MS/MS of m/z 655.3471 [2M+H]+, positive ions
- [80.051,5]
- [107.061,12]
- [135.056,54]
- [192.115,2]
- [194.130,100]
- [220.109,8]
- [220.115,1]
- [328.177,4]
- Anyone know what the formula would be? C17H21N5O2
- Fragment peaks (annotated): 328.177 C17H22N5O2+, 220.109 C11H14N3O2+, 194.130 C10H16N3O+, 135.056 C7H7N2O+, 107.061 C6H7N2+
- Count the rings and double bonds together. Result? 10
- Any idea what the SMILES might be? C1C2CCCC2(c2nnc(C)o2)CN1C(=O)c1c[nH]nc1C1CC1
- Instrument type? Bruker timsTOF Pro 2
- Collision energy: 60 eV
- CCS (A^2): 248.1
